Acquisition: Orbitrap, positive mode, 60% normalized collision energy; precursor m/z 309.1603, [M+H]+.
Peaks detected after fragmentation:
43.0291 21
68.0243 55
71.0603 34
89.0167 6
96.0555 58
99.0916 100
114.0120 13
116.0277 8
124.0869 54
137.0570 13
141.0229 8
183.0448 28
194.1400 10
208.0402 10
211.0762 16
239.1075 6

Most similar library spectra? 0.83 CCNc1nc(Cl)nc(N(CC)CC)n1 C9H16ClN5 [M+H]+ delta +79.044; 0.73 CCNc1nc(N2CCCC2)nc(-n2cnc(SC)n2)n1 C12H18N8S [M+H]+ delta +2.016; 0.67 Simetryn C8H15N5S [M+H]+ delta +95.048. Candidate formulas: C12H20N8S (-0.5 ppm), C17H25O3P (-3.6 ppm), C11H24N4O4S (+3.9 ppm); 15 CHNOPSFCl formulas within 5 ppm. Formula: C12H20N8S. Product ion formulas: 208.0402 C6H6N7S+, 194.1400 C9H16N5+, 116.0277 C3H6N3S+, 114.0120 C3H4N3S+, 68.0243 C2H2N3+. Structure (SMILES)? CCNc1nc(N(CC)CC)nc(-n2cnc(SC)n2)n1. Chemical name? N2,N2,N4-TRIETHYL-6-[3-(METHYLSULFANYL)-1H-1,2,4-TRIAZOL-1-YL]-1,3,5-TRIAZINE-2,4-DIAMINE.
